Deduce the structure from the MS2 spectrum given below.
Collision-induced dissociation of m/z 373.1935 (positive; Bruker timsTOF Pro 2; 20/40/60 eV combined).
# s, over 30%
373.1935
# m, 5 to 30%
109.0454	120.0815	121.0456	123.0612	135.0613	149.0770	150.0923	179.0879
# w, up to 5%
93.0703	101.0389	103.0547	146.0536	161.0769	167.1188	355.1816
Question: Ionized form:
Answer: [M+H]+
Question: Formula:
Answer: C21H25FN2O3
Question: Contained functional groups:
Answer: amide, methoxy, benzene ring, pyridine, aryl fluoride
Question: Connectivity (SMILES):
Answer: COc1c(C)cnc(CNC(=O)C2(c3ccc(F)cc3)CCOCC2)c1C
